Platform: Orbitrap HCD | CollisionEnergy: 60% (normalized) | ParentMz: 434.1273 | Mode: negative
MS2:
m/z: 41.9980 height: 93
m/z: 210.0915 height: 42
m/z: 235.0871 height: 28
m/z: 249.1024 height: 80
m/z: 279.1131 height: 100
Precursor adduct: [M-H]-. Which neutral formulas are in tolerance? C11H23F2N7O7S (-0.5 ppm), C24H22ClN3O3 (-0.9 ppm), C15H28Cl2FN3O6 (+1.5 ppm), C9H23ClF5N9OS (-2.1 ppm), C17H26F5NO2S2 (+4.7 ppm); 102 CHNOPSFCl formulas within 5 ppm. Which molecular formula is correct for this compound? C24H22ClN3O3. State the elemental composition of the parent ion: C24H21ClN3O3-. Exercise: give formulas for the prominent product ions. 279.1131 C17H15N2O2-, 249.1024 C16H13N2O-, 235.0871 C15H11N2O-, 210.0915 C14H12NO-, 41.9980 CNO-. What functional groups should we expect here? amide; benzene ring; aryl chloride. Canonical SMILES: c1cc(C(=O)NCCNC(=O)c2ccccc2Cl)ccc1NC(=O)c1ccc(C)cc1.
